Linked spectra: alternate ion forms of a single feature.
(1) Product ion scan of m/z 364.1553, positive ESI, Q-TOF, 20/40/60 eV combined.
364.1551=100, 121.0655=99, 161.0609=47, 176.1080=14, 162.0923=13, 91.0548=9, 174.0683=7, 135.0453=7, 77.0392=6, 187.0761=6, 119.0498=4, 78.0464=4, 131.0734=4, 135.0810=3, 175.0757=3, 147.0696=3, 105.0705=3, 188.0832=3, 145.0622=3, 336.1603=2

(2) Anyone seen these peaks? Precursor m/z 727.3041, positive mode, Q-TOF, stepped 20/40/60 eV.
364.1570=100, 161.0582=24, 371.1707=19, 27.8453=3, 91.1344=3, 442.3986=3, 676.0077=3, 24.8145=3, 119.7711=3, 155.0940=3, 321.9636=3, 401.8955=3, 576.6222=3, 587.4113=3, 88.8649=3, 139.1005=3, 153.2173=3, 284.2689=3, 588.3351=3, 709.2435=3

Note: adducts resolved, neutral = 363.1480 from 364.1553 as [M+H]+, 363.1484 from 727.3041 as [2M+H]+.
formula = C22H21NO4
fragments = from the [2M+H]+ precursor, 364.1570 C22H22NO4+, 161.0582 C10H9O2+
smiles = COc1ccc(CN(C(=O)c2cc(=O)c3cc(C)ccc3o2)C2CC2)cc1
